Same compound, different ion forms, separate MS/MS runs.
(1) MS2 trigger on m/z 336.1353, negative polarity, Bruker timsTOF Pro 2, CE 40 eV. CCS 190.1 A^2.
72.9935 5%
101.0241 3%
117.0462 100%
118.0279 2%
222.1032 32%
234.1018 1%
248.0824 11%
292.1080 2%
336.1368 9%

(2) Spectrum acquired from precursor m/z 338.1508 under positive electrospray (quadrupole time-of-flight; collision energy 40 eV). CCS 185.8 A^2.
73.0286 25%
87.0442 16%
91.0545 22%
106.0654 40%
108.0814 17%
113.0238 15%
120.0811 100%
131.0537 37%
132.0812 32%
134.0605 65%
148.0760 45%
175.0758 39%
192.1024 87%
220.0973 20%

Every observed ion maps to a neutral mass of 337.1426 from 336.1353 as [M-H]-, 337.1435 from 338.1508 as [M+H]+.
1. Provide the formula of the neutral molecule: C19H19N3O3
2. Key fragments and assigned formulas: from the [M-H]- precursor, 248.0824 C15H10N3O-, 222.1032 C14H12N3-, 117.0462 C7H5N2-, 101.0241 C4H5O3-
3. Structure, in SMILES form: O1CCOCC1C(=O)Nc1cccc(Cn2cnc3ccccc32)c1
